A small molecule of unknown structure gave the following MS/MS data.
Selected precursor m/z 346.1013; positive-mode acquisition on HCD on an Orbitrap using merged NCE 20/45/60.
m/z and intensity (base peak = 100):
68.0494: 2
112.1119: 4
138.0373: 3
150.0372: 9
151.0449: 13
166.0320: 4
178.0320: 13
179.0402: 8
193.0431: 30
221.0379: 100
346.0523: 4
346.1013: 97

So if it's [M+H]+, the molecule itself is 346.1013 - 1.0073 = 345.0940 Da.
Accurate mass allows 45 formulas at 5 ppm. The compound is C17H16FN3O2S (-2.0 ppm, 11 rings plus double bonds).
Going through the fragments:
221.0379 C10H9N2O2S+, loss of C7H8FN
193.0431 C9H9N2OS+, loss of C8H8FNO
179.0402 C9H9NOS+, loss of C8H8FN2O
178.0320 C9H8NOS+, loss of C8H9FN2O
166.0320 C8H8NOS+, loss of C9H9FN2O
151.0449 C8H9NS+, loss of C9H8FN2O2
150.0372 C8H8NS+, loss of C9H9FN2O2
138.0373 C7H8NS+, loss of C10H9FN2O2
Portions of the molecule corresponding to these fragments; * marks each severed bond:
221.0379 *C(=O)NCc1sc(-c2ccco2)nc1C
193.0431 *NCc1sc(-c2ccco2)nc1C
179.0402 *Cc1sc(-c2ccco2)nc1C
178.0320 *Cc1sc(-c2ccco2)nc1C
Formula C17H16FN3O2S - structure Cc1nc(-c2ccco2)sc1CNC(=O)NCc1ccc(F)cc1.
Isomeric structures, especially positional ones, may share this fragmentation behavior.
